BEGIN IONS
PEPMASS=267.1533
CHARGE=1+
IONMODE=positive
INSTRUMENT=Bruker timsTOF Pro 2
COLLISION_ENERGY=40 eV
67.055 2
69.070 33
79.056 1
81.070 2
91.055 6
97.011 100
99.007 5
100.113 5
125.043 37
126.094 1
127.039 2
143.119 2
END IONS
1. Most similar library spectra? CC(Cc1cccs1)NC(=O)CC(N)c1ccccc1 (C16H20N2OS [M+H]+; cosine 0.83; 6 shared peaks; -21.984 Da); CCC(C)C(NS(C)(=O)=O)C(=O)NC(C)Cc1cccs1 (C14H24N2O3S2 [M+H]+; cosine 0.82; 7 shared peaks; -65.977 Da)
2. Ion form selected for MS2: [M+H]+
3. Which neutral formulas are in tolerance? C14H22N2OS (+2.8 ppm), C12H27O2PS (-3.4 ppm), C12H24FO3P (+4.9 ppm), C15H23O2P (+9.2 ppm); 15 CHNOPSFCl formulas within 10 ppm
4. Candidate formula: C14H22N2OS
5. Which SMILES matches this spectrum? CN(CC1CCC1)C(=O)NC(C)Cc1ccsc1
